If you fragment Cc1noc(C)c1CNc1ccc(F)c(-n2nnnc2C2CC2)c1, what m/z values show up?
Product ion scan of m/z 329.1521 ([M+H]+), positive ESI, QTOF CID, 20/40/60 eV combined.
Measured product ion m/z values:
329.1531 ... 17 | 301.1466 ... 5 | 286.1354 ... 36 | 204.0937 ... 78 | 192.0937 ... 80 |
177.0773 ... 8 | 176.0738 ... 15 | 175.0677 ... 13 | 172.0879 ... 43 | 151.0570 ... 15 |
150.0608 ... 7 | 145.0765 ... 9 | 125.0517 ... 13 | 110.0609 ... 100 | 98.0412 ... 10 |
68.0514 ... 10
Collision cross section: 172.7
